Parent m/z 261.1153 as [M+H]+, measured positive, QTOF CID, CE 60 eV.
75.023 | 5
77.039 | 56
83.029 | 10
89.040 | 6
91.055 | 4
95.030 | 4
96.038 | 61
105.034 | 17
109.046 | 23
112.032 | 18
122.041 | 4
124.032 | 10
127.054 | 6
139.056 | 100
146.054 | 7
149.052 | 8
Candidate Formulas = C15H17ClN2 (0.0 ppm), C10H14F2N4O2 (-1.8 ppm), C13H13FN4O (+2.6 ppm), C14H22Cl2 (-7.0 ppm); 19 CHNOPSFCl formulas within 10 ppm
Formula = C13H13FN4O
Fragments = 139.056 C8H8FO+; 109.046 C7H6F+; 105.034 C7H5O+; 96.038 C6H5F+; 95.030 C6H4F+; 83.029 C5H4F+; 77.039 C6H5+; 75.023 C6H3+
Groups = methoxy, benzene ring, aryl fluoride, alkyne
Smiles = CC#CCn1nnnc1Cc1ccc(OC)c(F)c1
